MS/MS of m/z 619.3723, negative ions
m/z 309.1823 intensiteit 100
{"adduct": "[2M-H]-", "formula": "C16H26N2O4", "fragments": "309.1823 C16H25N2O4-", "instrument": "Bruker timsTOF Pro 2", "collision_energy": "20 eV", "ccs": "249.1"}
